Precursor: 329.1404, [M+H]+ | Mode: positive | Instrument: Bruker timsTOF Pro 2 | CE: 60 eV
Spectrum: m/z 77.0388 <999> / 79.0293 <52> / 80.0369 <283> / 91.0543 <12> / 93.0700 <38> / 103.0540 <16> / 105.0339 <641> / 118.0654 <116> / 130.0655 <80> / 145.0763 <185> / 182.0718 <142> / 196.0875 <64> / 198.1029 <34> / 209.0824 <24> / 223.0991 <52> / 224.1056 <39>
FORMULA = C20H16N4O
SMILES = Cc1ccc(-c2nc3ncccn3c2NC(=O)c2ccccc2)cc1
